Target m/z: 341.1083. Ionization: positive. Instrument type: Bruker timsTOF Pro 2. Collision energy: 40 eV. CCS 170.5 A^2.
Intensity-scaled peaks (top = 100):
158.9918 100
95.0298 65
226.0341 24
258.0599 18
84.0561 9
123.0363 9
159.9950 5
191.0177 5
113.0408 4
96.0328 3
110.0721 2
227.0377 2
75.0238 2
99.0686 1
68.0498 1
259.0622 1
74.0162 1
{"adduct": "[M+H]+", "fragments": "258.0599 C11H13FNO3S+; 226.0341 C10H9FNO2S+; 158.9918 C6H4FO2S+; 95.0298 C6H4F+; 84.0561 C3H6N3+", "formula": "C14H17FN4O3S", "smiles": "COC1CC(c2nncn2C)N(S(=O)(=O)c2ccc(F)cc2)C1"}
